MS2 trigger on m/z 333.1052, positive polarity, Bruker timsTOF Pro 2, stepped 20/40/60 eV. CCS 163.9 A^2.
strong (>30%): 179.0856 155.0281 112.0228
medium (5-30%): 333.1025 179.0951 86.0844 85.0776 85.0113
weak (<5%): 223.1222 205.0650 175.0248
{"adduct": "[M+H]+", "neutral_mass": "332.0977", "precursor_ion": "C12H21N4O3S2+", "fragments": "179.0856 C6H15N2O2S+; 155.0281 C6H7N2OS+; 112.0228 C5H6NS+; 86.0844 C4H10N2+; 85.0776 C4H9N2+", "formula": "C12H20N4O3S2", "rdbe": "5", "groups": "sulfonamide, urea, piperazine, thiazole", "smiles": "s1cc(C)nc1CNC(=O)N1CCN(S(=O)(=O)CC)CC1"}
